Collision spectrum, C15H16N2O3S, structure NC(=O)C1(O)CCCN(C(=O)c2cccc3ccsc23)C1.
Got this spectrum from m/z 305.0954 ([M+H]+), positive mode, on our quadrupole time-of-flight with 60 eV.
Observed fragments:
161.010;15 | 133.011;100 |
89.039;32
Collision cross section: 164.7
